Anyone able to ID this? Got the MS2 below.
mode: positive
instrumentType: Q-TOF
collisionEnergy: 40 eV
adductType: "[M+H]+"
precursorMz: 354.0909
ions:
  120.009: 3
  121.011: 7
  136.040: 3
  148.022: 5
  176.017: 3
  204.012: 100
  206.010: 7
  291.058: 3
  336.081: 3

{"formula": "C18H15N3O3S", "smiles": "NC(=O)Cc1ccc(NC(=O)c2ccc(-c3cccs3)[nH]c2=O)cc1"}
